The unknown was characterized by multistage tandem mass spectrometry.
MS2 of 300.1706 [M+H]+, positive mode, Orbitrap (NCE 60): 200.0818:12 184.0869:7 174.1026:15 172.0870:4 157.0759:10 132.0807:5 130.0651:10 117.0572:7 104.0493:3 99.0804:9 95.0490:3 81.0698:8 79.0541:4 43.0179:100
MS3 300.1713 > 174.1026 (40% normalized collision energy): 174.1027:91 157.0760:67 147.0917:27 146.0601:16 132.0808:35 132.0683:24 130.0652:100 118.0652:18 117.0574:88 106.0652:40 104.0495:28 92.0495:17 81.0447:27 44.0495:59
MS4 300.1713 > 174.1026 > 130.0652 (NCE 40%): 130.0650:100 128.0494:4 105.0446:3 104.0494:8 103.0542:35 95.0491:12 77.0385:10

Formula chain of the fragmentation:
C17H22N3O2+ -(C7H10O2)-> C10H12N3+ -(CH4N2)-> C9H8N+
Formula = C17H21N3O2
Smiles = Cc1cn(-c2ccccc2)nc1NC(=O)C1OC(C)CC1C
